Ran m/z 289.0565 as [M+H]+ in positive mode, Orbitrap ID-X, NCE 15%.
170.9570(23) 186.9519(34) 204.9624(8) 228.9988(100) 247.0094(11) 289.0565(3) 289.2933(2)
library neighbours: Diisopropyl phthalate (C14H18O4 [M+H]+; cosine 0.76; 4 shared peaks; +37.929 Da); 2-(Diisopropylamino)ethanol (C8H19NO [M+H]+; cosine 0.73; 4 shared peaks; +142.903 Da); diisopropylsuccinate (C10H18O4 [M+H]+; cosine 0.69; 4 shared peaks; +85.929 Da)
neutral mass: 288.0490
candidate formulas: C12H16O4S2 (+0.8 ppm), C11H14FN2O2PS (-1.9 ppm), C7H17ClN4O2S2 (+3.7 ppm); 26 CHNOPSFCl formulas within 5 ppm
formula: C12H16O4S2
precursor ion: C12H17O4S2+
class: Carboxylic acids and derivatives / Dicarboxylic acids and derivatives
smiles: CC(C)OC(=O)C(C(=O)OC(C)C)=C1SC=CS1
name: malotilate
